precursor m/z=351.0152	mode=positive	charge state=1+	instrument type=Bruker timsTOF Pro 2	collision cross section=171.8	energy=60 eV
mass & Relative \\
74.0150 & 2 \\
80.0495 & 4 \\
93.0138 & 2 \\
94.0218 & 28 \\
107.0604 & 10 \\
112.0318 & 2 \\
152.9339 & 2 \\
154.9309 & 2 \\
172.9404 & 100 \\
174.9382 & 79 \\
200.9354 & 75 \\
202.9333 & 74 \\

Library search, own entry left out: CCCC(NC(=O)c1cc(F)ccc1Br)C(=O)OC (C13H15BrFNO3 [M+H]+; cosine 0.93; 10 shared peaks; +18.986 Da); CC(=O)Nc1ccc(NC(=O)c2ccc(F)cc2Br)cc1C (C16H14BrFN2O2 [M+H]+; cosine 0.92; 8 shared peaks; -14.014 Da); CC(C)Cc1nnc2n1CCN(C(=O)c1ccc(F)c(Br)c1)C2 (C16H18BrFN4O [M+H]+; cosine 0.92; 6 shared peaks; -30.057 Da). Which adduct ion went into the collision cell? [M+H]+. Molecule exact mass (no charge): 350.0066. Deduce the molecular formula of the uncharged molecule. C15H12BrFN2O2. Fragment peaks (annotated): 200.9354 C7H3BrFO+, 172.9404 C6H3BrF+, 107.0604 C6H7N2+, 94.0218 C6H3F+. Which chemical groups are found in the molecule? amide; benzene ring; aryl fluoride; aryl bromide. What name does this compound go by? 2-bromo-N-(4-acetamidophenyl)-4-fluorobenzamide. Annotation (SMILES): CC(=O)Nc1ccc(NC(=O)c2ccc(F)cc2Br)cc1.
